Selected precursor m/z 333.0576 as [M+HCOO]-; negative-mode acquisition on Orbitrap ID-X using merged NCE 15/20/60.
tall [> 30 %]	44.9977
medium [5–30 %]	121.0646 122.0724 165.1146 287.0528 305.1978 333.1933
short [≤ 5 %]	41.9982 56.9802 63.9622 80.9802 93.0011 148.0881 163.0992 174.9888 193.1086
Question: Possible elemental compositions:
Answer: C10H11F2N4O2P (+2.2 ppm), C11H16N2O3S2 (-2.9 ppm), C11H13FN2O4S (+4.8 ppm); 27 CHNOPSFCl formulas within 5 ppm
Question: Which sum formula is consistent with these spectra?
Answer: C11H16N2O3S2
Question: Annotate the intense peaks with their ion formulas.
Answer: 287.0528 C11H15N2O3S2-, 174.9888 C6H7O2S2-, 93.0011 C2H5O2S-, 41.9982 CNO-
Question: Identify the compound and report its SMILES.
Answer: CCS(=O)(=O)c1ccc(CNC(=O)N2CCC2)s1
Question: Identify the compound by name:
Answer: N-{[5-(ethanesulfonyl)thiophen-2-yl]methyl}azetidine-1-carboxamide
